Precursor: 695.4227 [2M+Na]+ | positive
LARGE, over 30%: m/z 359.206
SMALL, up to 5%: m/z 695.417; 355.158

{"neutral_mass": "336.2161", "formula": "C17H28N4O3", "precursor_ion": "C34H56N8NaO6+", "fragments": "359.206 C17H28N4NaO3+", "instrument": "Bruker timsTOF Pro 2", "collision_energy": "20 eV", "ccs": "267.2"}
